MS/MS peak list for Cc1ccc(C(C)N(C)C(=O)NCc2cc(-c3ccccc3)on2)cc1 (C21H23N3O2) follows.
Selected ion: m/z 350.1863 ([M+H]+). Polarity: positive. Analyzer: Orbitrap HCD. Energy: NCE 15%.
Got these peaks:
175.087 100 C10H11N2O+
119.086 30 C9H11+
232.108 11 C12H14N3O2+
